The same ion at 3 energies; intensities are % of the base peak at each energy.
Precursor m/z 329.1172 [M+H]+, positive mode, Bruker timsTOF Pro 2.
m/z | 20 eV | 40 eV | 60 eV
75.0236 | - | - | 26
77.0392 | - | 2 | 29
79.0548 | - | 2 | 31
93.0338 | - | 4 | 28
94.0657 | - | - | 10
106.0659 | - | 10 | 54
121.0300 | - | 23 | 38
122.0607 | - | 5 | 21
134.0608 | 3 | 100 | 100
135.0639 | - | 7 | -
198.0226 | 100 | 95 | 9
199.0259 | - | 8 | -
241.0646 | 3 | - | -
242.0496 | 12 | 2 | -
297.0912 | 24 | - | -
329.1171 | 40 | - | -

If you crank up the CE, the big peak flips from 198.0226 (C8H8NO3S+) to 134.0608 (C8H8NO+).
Question: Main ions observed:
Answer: 297.0912 C13H17N2O4S+, 242.0496 C10H12NO4S+, 198.0226 C8H8NO3S+, 134.0608 C8H8NO+, 122.0607 C7H8NO+, 106.0659 C7H8N+, 79.0548 C6H7+, 77.0392 C6H5+
Question: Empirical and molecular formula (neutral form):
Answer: C14H20N2O5S
Question: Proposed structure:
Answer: N(C)S(=O)(=O)c1ccc(C(=O)N2CCOC(COC)C2)cc1
